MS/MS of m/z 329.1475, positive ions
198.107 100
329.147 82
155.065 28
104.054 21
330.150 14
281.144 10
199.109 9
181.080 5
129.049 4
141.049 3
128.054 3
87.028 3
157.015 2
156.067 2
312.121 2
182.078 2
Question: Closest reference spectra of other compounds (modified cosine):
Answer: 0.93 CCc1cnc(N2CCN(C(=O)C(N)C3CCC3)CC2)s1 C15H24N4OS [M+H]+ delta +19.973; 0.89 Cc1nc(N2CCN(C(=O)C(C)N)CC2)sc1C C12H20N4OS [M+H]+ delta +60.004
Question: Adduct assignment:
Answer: [M+H]+
Question: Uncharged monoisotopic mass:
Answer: 328.1392
Question: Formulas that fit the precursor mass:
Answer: C16H19F3N2O2 (+1.1 ppm), C14H24N4OS2 (+3.3 ppm), C13H23F3N2O2S (-9.2 ppm), C15H21FN2O5 (-9.8 ppm); 51 CHNOPSFCl formulas within 10 ppm
Question: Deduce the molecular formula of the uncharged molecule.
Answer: C14H24N4OS2
Question: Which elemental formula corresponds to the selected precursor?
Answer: C14H25N4OS2+
Question: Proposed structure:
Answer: CSCCC(N)C(=O)N1CCN(c2nc(C)c(C)s2)CC1
Question: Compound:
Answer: 2-amino-1-[4-(4,5-dimethyl-1,3-thiazol-2-yl)piperazin-1-yl]-4-(methylsulfanyl)butan-1-one
Question: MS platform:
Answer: Bruker timsTOF Pro 2
Question: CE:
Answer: stepped 20/40/60 eV
